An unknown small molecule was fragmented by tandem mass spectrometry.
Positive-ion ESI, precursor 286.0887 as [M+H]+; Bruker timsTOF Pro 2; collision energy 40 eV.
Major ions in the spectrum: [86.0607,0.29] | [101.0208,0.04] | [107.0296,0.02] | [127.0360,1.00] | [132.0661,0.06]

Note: [M+H]+ assumed; M = 286.0887 - 1.0073 = 285.0814 Da.
formula_candidates=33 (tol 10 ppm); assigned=C13H13F2NO4; error=+0.6 ppm; rdbe=7
So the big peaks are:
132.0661 C5H10NO3+, loss of C8H4F2O
127.0360 C7H5F2+, loss of C6H9NO4
86.0607 C4H8NO+, loss of C9H6F2O3
Which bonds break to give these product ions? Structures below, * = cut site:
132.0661 *N1CCOC(C(=O)O)C1
127.0360 *Cc1c(F)cccc1F
86.0607 *C1CN(*)CCO1
The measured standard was 4-[2-(2,6-difluorophenyl)acetyl]morpholine-2-carboxylic acid (C13H13F2NO4), SMILES O=C(O)C1CN(C(=O)Cc2c(F)cccc2F)CCO1.
